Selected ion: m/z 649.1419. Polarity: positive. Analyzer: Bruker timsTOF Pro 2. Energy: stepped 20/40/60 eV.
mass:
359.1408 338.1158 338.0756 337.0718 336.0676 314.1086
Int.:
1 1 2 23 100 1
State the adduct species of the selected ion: [2M+Na]+
MolecularFormula: C17H15NO3S
Precursor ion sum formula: C34H30N2NaO6S2+
